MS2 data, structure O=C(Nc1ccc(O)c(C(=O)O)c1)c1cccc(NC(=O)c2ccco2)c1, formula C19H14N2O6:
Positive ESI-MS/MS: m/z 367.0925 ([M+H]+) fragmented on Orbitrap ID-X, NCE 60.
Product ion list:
{"mzs": [95.013,115.054,130.065,131.049,158.060,186.055,204.066,214.050], "intensities": [0.41,0.10,0.48,0.06,0.47,0.32,0.08,1.00]}
